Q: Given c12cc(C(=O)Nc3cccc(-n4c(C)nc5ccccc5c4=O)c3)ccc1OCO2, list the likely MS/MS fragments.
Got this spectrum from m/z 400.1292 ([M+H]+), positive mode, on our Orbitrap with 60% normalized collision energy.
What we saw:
400.1288:15 382.1178:3 281.0922:43 278.0924:4 253.0972:3 251.1051:2 235.0868:5 214.0498:2 210.0549:9 182.0599:18 161.0708:3 149.0231:100 144.0440:5 143.0599:2 121.0281:8 120.0441:8 116.0491:2
